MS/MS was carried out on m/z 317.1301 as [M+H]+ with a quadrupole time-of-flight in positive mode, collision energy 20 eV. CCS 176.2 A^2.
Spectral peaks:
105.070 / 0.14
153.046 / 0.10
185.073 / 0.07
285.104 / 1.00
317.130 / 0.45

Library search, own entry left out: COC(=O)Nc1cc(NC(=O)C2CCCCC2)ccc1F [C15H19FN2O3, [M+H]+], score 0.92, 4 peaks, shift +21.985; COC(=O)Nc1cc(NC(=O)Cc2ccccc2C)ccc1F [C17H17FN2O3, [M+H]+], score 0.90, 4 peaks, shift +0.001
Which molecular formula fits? C17H17FN2O3
Which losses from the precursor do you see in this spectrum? CH4O (methanol) to 285.104
Groups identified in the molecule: amide; methoxy; carbamate; benzene ring; aryl fluoride
Compound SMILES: COC(=O)Nc1cc(NC(=O)Cc2ccc(C)cc2)ccc1F
